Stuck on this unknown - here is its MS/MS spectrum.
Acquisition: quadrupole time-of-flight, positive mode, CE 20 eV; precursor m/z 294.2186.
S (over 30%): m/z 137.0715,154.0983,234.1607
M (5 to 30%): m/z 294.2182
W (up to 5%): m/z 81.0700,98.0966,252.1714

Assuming [M+H]+, what neutral mass results? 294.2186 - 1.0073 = 293.2113 Da.
Formula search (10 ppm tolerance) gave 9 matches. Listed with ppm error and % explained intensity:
C9H27N9S +1.1 ppm, 51%
C14H32NO3P -2.2 ppm, 98%
C15H32ClNO2 -2.8 ppm, 69%
C16H27N3O2 +3.4 ppm, 100%
C11H28ClN7 +6.3 ppm, 70%
Preferred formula C16H27N3O2 -- +3.4 ppm, RDBE 5, strongest fragment support.
Fragments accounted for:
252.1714 C13H22N3O2+, loss of propene (C3H6)
234.1607 C13H20N3O+, loss of C3H8O
154.0983 C7H12N3O+, loss of C9H16O
137.0715 C7H9N2O+, loss of C9H19NO
81.0700 C6H9+, loss of C10H19N3O2
Conclusion: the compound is CCCc1cc(C(=O)NC2CCC(OC(C)C)CC2)[nH]n1, formula C16H27N3O2.
